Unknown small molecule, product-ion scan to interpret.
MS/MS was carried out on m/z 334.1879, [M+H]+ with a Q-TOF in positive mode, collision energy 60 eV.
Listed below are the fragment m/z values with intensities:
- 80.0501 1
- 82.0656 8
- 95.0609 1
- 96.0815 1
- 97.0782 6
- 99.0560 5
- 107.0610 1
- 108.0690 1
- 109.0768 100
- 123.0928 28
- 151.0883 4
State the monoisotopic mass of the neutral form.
333.1801
Report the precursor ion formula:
C16H24N5O3+
Which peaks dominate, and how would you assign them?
123.0928 C7H11N2+, 109.0768 C6H9N2+, 99.0560 C4H7N2O+, 97.0782 C5H9N2+, 82.0656 C5H8N+
Note: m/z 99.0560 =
C4H7N2O+
Lost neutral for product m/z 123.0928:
C9H13N3O3
Q: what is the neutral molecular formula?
C16H23N5O3
Unsaturation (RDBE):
8
Which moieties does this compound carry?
amide, pyrazole
SMILES:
Cc1c(CCC(=O)NC2COCC2Oc2cnn(C)c2)cnn1C
Title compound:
3-(1,5-dimethyl-1H-pyrazol-4-yl)-N-[(3S,4S)-4-[(1-methyl-1H-pyrazol-4-yl)oxy]oxolan-3-yl]propanamide
